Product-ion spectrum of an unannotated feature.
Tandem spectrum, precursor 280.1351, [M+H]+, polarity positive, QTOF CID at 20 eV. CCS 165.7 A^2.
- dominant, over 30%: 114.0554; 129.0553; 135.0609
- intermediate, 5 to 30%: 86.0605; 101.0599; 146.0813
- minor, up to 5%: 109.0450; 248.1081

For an [M+H]+ ion, the uncharged species has mass 280.1351 - 1.0073 = 279.1278 Da.
The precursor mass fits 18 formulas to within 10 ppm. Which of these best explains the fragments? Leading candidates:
C12H19F2NO4 -1.4 ppm, 61%
C15H18FNO3 +2.7 ppm, 100%
C8H15F2N7O2 +8.2 ppm, 65%
In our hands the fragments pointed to C15H18FNO3: +2.7 ppm, RDBE 7.
Reading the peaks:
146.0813 C6H12NO3+, loss of C9H7F
135.0609 C9H8F+, loss of C6H11NO3
129.0553 C6H9O3+, loss of C9H10FN
114.0554 C5H8NO2+, loss of C10H11FO
101.0599 C5H9O2+, loss of C10H10FNO
86.0605 C4H8NO+, loss of C11H11FO2
Fragments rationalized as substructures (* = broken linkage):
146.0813 *NC(=O)CCCC(=O)OC
135.0609 *C1CCc2ccc(F)cc21
129.0553 *C(=O)CCCC(=O)OC
114.0554 *NC(=O)CCCC(*)=O
Annotation: COC(=O)CCCC(=O)NC1CCc2ccc(F)cc21, C15H18FNO3
